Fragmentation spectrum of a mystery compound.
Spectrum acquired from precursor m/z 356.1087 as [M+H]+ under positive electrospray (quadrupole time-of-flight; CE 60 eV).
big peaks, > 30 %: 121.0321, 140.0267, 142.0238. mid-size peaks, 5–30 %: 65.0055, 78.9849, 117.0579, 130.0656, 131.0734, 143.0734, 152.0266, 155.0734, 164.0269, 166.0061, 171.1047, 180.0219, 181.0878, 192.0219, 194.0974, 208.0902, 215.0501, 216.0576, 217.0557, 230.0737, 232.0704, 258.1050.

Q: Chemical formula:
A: C17H22ClNO3S
Q: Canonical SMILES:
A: CS(=O)(=O)CCCC(=O)N1CC2(CCCC2)c2cccc(Cl)c21
